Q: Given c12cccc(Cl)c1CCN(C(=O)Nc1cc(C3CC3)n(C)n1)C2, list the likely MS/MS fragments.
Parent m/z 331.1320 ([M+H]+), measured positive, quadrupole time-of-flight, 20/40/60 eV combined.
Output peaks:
80.050 <0.02>; 103.055 <0.02> [C8H7+]; 109.076 <0.02> [C6H9N2+]; 115.055 <0.03> [C9H7+]; 116.062 <0.04> [C9H8+];
117.058 <0.06> [C8H7N+]; 124.051 <0.03> [C5H6N3O+]; 132.081 <0.08> [C9H10N+]; 133.088 <0.05> [C9H11N+]; 136.051 <0.07> [C6H6N3O+];
136.087 <0.03> [C7H10N3+]; 139.031 <0.11> [C8H8Cl+]; 151.031 <0.04> [C9H8Cl+]; 164.082 <1.00> [C8H10N3O+]; 168.058 <0.75> [C9H11ClN+];
331.132 <0.71> [C17H20ClN4O+]
